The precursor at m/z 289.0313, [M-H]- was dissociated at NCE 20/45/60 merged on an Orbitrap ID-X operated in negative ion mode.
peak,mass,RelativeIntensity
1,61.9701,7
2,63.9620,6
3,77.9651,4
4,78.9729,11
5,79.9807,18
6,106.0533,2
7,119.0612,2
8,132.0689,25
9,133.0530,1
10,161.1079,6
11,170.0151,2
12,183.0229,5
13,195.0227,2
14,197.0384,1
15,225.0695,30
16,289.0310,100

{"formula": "C10H14N2O4S2", "precursor_ion": "C10H13N2O4S2-", "class": "Sulfanilides", "smiles": "c1cc(S(N)(=O)=O)ccc1N1CCCCS1(=O)=O", "name": "sultiame"}
